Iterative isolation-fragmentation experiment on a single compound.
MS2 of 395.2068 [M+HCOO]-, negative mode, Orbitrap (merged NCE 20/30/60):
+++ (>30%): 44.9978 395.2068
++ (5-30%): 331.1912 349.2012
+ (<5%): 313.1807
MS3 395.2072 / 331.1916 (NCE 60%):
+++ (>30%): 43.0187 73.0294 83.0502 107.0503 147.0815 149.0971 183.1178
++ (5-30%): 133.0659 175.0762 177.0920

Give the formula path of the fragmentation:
C21H31O7-, minus CH4O3 gives C20H27O4-
FORMULA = C20H30O5
SMILES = C=C1C(=O)C23C(O)CC4C(C)(C)CCC(O)C4(CO)C2CCC1C3O
NAME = kamebakaurin
MAIN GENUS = Isodon
